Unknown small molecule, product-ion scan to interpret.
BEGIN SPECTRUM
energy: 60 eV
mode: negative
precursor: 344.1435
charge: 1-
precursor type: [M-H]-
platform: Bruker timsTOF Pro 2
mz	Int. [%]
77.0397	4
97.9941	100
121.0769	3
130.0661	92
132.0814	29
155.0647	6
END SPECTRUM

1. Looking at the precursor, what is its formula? C18H22N3O2S-
2. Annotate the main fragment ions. 155.0647 C7H11N2S-, 132.0814 C9H10N-, 130.0661 C9H8N-, 97.9941 C3H2N2S-, 77.0397 C6H5-
3. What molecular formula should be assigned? C18H23N3O2S
4. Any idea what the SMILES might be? CC(C)(C)c1cnc(NC(=O)N2CCOCC2c2ccccc2)s1
